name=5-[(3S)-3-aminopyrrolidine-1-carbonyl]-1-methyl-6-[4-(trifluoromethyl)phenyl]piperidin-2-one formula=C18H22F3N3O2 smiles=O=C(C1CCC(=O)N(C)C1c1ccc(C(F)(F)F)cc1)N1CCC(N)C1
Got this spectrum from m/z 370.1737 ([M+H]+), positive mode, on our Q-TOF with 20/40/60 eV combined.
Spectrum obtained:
TALL, 30-100% | 188.0690 [C9H9F3N+], 370.1744 [C18H23F3N3O2+]
MEDIUM, 5-30% | 113.0715 [C5H9N2O+], 183.1139 [C9H15N2O2+], 243.1112 [C12H14F3N2+]
SHORT, 0-5% | 85.0401 [C3H5N2O+], 155.1186 [C8H15N2O+], 185.0578 [C10H8F3+], 284.0901 [C14H13F3NO2+], 339.1329 [C17H18F3N2O2+]
Ion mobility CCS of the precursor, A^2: 189.0
